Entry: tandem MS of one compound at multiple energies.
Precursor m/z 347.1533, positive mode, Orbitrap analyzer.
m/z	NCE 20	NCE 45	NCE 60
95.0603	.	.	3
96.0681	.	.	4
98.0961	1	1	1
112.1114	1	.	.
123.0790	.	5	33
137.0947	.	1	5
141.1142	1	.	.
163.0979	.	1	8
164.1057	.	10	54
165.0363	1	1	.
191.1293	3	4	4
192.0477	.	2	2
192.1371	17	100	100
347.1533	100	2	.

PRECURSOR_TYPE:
[M+H]+
Elemental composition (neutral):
C17H22N4O2S
Inferred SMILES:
Cc1ccc(S(=O)(=O)Nc2c(C)nc(N3CCCC3)nc2C)cc1
